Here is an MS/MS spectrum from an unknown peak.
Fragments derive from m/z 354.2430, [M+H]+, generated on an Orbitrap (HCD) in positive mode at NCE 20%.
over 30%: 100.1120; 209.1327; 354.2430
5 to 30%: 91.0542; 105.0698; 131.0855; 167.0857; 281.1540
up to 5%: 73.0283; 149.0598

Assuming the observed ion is [M+H]+, M is 354.2430 - 1.0073 = 353.2357 Da.
With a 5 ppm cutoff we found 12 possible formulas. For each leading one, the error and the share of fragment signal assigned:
C14H33FN5O2P +0.4 ppm, 70%
C23H31NO2 +0.7 ppm, 100%
C13H29F2N7O2 +1.8 ppm, 70%
Assigned: C23H31NO2; ppm error +0.7; rings + double bonds 9.
Interpretation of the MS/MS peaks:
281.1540 C19H21O2+, loss of diethylamine (C4H11N)
209.1327 C16H17+, loss of C7H15NO2
167.0857 C13H11+, loss of C10H21NO2
131.0855 C10H11+, loss of C13H21NO2
100.1120 C6H14N+, loss of C17H18O2
Assign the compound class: Benzene and substituted derivatives / Diphenylmethanes
Best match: proadifen (C23H31NO2), SMILES C(=O)(OCCN(CC)CC)C(CCC)(c1ccccc1)c1ccccc1
